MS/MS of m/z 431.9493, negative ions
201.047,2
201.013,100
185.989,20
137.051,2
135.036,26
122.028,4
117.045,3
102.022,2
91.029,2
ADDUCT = [M-H]-
NEUTRAL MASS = 432.9566
FORMULA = C14H13BrFN3O3S2
SMILES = N(CCN1c2cc(F)ccc2N(C)S1(=O)=O)C(=O)c1cc(Br)cs1
INSTRUMENT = Orbitrap ID-X
COLLISION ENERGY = stepped or merged NCE 15/20/60
